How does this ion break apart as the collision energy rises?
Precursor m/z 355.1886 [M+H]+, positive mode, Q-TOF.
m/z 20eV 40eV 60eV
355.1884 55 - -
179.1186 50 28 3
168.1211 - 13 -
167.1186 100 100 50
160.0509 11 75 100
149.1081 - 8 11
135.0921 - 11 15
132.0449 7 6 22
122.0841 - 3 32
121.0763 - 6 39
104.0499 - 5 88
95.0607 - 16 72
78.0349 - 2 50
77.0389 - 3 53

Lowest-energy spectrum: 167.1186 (C9H15N2O+) on top. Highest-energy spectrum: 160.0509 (C8H6N3O+) on top.
Annotated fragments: 179.1186 C10H15N2O+; 167.1186 C9H15N2O+; 160.0509 C8H6N3O+; 149.1081 C9H13N2+; 135.0921 C8H11N2+; 132.0449 C8H6NO+; 122.0841 C7H10N2+; 121.0763 C7H9N2+. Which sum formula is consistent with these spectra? C18H22N6O2. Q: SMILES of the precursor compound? Cn1nccc1C1OCCCC1CNC(=O)c1ccc2nnn(C)c2c1. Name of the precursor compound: 1-methyl-N-{[(2R,3S)-2-(1-methyl-1H-pyrazol-5-yl)oxan-3-yl]methyl}-1H-1,2,3-benzotriazole-6-carboxamide.
